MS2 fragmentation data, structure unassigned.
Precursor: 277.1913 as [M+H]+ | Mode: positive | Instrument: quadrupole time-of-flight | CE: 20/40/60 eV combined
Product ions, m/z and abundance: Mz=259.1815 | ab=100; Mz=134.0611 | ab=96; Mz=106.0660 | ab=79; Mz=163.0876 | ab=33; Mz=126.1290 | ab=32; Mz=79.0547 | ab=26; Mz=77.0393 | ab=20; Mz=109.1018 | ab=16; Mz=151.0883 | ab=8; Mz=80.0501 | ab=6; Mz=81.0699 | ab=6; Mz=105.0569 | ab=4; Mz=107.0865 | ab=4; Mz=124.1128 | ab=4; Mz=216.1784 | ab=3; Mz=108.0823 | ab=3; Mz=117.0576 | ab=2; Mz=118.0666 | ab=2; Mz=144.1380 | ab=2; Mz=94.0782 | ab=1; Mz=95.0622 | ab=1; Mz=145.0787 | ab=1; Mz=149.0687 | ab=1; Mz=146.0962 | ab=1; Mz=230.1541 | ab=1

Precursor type [M+H]+; M(neutral) = 277.1913 - 1.0073 = 276.1840 Da.
Formula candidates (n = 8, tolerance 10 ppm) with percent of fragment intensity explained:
C16H24N2O2 +0.9 ppm, 100%
C13H25FN2O3 -3.2 ppm, 38%
C11H25ClN6 +4.0 ppm, 44%
C14H29O3P -5.1 ppm, 37%
C9H21FN8O +6.5 ppm, 47%
Of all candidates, C16H24N2O2 explains the product ions best (+0.9 ppm, RDBE 6).
Main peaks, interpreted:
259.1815 C16H23N2O+, loss of water (H2O)
163.0876 C9H11N2O+, loss of C7H14O
151.0883 C8H11N2O+, loss of C8H14O
134.0611 C8H8NO+, loss of C8H17NO
126.1290 C8H16N+, loss of C8H9NO2
109.1018 C8H13+, loss of C8H12N2O2
106.0660 C7H8N+, loss of C9H17NO2
79.0547 C6H7+, loss of C10H18N2O2
77.0393 C6H5+, loss of C10H20N2O2
Explained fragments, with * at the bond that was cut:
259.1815 *C1(CNC(=O)c2[nH]ccc2C2CC2)CCC(C)CC1
163.0876 *CNC(=O)c1[nH]ccc1C1CC1
151.0883 *NC(=O)c1[nH]ccc1C1CC1
134.0611 *C(=O)c1[nH]ccc1C1CC1
ID: CC1CCC(O)(CNC(=O)c2[nH]ccc2C2CC2)CC1  FORMULA: C16H24N2O2
